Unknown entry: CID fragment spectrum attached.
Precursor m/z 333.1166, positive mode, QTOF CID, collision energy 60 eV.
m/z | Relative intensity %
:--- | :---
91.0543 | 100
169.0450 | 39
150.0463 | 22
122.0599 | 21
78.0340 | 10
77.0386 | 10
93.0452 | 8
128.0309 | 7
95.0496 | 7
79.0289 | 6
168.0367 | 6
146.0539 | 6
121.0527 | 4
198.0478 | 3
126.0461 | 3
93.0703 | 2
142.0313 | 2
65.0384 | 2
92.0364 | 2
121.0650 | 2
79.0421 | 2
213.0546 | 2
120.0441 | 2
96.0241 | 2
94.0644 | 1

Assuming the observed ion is [M+H]+, M is 333.1166 - 1.0073 = 332.1093 Da.
We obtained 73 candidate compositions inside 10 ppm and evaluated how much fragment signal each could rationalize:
C9H14F2N10S +0.5 ppm, 100%
C11H20N6O2S2 +1.2 ppm, 99%
C16H14F2N4O2 +2.5 ppm, 100%
C16H17FN4OS -4.2 ppm, 100%
C11H15ClF2N8 +5.1 ppm, 99%
Fragment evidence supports C16H14F2N4O2 and C9H14F2N10S equally; accepted formula C16H14F2N4O2 at +2.5 ppm with RDBE 11.
So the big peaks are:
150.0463 C7H5FN3+, loss of C9H10FNO2
122.0599 C7H8NO+, loss of C9H7F2N3O
95.0496 C6H7O+, loss of C10H8F2N4O
91.0543 C7H7+, loss of C9H8F2N4O2; benzyl/tropylium
77.0386 C6H5+, loss of C10H10F2N4O2; phenyl
Bond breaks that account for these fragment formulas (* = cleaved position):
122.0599 *NCc1ccccc1O*
95.0496 *Oc1ccccc1*
91.0543 *Cc1ccccc1*
77.0386 *c1ccccc1*
Result: 3-(difluoromethyl)-N-[(2-methoxyphenyl)methyl]-[1,2,4]triazolo[4,3-a]pyridine-6-carboxamide | C16H14F2N4O2 | COc1ccccc1CNC(=O)c1ccc2nnc(C(F)F)n2c1
